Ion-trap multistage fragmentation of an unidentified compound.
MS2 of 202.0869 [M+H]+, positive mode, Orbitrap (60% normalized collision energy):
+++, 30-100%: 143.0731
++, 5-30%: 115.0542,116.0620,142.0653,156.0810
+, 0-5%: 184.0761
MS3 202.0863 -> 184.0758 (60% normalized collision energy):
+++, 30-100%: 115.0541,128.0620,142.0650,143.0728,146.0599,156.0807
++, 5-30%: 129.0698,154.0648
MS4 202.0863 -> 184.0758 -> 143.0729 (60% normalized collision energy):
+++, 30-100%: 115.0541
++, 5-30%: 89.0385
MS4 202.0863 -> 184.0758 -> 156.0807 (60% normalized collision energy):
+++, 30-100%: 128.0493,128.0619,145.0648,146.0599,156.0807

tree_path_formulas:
C12H12NO2+ -(H2O)-> C12H10NO+ -(C2HO)-> C10H9N+
C12H12NO2+ -(H2O)-> C12H10NO+ -(CO)-> C11H10N+
{"formula": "C12H11NO2", "smiles": "O=C(O)CCc1cncc2ccccc12"}
